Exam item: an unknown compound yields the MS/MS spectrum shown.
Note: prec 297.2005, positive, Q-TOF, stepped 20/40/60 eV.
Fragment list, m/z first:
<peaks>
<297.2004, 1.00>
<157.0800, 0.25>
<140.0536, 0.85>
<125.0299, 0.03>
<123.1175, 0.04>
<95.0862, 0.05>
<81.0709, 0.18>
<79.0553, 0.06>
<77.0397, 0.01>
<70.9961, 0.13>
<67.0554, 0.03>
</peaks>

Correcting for [M+H]+, the parent compound comes out at 297.2005 - 1.0073 = 296.1932 Da.
My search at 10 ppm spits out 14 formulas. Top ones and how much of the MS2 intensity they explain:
C13H29FN2O2S -0.5 ppm, 12%
C16H28N2OS +3.3 ppm, 75%
C14H30FO3P +5.3 ppm, 20%
C18H26F2O -6.6 ppm, 10%
C9H25FN8S +8.5 ppm, 22%
C16H28N2OS accounts for the largest share of fragment intensity and is selected (+3.3 ppm, RDBE 4).
Given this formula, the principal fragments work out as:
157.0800 C7H13N2S+, loss of C9H16O
140.0536 C7H10NS+, loss of C9H19NO
125.0299 C6H7NS+, loss of C10H22NO
123.1175 C9H15+, loss of C7H14N2OS
95.0862 C7H11+, loss of C9H18N2OS
81.0709 C6H9+, loss of C10H20N2OS
79.0553 C6H7+, loss of C10H22N2OS
Annotated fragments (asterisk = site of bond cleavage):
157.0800 *NCc1csc(CCC)n1
140.0536 *Cc1csc(CCC)n1
125.0299 *c1csc(CCC)n1
123.1175 *CCC(*)C1CCCCC1
Structure: C1CCCCC1C(CCO)NCc1csc(CCC)n1 (C16H28N2OS).
The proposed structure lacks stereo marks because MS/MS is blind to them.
